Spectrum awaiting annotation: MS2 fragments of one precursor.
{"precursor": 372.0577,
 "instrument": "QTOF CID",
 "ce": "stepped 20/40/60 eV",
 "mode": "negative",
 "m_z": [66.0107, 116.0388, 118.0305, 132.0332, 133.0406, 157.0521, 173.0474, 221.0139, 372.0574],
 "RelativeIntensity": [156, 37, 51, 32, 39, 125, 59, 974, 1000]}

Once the [M-H]- adduct is accounted for, M = 372.0577 + 1.0073 = 373.0650 Da.
Of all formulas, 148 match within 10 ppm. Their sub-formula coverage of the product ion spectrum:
C16H9F6N3O 0.0 ppm, 100%
C16H12FN5O3S +1.3 ppm, 100%
C15H11N5O7 -2.3 ppm, 100%
Both C16H12FN5O3S and C15H11N5O7 account for the product ions equally. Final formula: C16H12FN5O3S (+1.3 ppm, RDBE 13).
Fragment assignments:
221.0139 C8H5N4O2S-, loss of C8H6FNO
157.0521 C8H5N4-, loss of C8H6FNO3S
66.0107 C2N3-, loss of C14H11FN2O3S
Substructures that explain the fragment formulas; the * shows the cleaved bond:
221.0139 *c1nc2n(n1)-c1ccccc1S(=O)(=O)N2
The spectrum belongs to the C16H12FN5O3S compound O=C(NCc1ccccc1F)c1nc2n(n1)-c1ccccc1S(=O)(=O)N2.
